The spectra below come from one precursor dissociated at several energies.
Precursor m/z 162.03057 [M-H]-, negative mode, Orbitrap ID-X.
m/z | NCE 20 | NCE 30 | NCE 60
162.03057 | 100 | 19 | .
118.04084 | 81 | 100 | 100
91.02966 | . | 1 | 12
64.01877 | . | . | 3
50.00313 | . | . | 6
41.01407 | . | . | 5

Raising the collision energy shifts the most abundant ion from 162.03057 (C7H4N3O2-) to 118.04084 (C6H4N3-).
Question: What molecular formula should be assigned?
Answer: C7H5N3O2
Question: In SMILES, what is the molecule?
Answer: O=C(O)c1cnc2nc[nH]c2c1
Question: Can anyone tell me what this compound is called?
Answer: 3H-IMIDAZO[4,5-B]PYRIDINE-6-CARBOXYLIC ACID
